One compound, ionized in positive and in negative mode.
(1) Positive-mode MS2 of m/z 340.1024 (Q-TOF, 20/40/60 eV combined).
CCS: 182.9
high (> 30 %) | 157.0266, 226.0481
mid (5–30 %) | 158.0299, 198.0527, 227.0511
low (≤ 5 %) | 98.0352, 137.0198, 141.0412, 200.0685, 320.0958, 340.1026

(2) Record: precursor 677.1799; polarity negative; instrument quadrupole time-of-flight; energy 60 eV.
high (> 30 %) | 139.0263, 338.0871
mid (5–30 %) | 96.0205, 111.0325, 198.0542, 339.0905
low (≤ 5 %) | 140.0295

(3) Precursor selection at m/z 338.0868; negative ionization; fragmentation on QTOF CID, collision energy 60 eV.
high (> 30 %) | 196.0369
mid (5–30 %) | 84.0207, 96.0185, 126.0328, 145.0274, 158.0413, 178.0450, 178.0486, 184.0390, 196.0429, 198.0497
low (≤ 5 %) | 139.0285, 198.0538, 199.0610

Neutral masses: 339.0951 from 340.1024 as [M+H]+; 339.0936 from 677.1799 as [2M-H]-; 339.0941 from 338.0868 as [M-H]-.
{"formula": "C14H12F3N5O2", "fragments": "from the [M+H]+ precursor, 226.0481 C11H7F3NO+, 200.0685 C10H9F3N+, 198.0527 C10H7F3N+, 98.0352 C3H4N3O+", "smiles": "FC(F)(F)c1ccc2c(c1)cc(C(=O)NCc1n[nH]c(=O)[nH]1)n2C", "name": "1-methyl-N-[(5-oxo-4,5-dihydro-1H-1,2,4-triazol-3-yl)methyl]-5-(trifluoromethyl)-1H-indole-2-carboxamide"}
